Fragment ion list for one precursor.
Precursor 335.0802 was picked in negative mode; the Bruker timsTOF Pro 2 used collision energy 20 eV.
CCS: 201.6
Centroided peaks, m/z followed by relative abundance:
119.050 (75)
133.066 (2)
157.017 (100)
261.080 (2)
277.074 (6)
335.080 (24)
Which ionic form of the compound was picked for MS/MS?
[M-H]-
Determine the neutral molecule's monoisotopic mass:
336.0877
PRECURSOR_FORMULA:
C16H16ClN2O4-
Label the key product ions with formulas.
277.074 C14H14ClN2O2-; 157.017 C6H6ClN2O-; 119.050 C8H7O-
Composition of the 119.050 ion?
C8H7O-
Going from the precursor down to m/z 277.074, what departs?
C2H2O2
Molecular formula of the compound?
C16H17ClN2O4
What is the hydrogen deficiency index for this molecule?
9
Present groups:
carboxylic acid, amide, benzene ring, aryl chloride
Candidate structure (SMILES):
CC(NC(=O)c1cc(Cl)cn1C)c1ccc(OCC(=O)O)cc1
